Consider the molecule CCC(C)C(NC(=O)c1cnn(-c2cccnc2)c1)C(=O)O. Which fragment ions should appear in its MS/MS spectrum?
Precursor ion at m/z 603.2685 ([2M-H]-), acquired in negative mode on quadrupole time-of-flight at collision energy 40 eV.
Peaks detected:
301.130 [100] C15H17N4O3-
144.056 [15] C8H6N3-
230.129 [12]
CCS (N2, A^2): 260.7
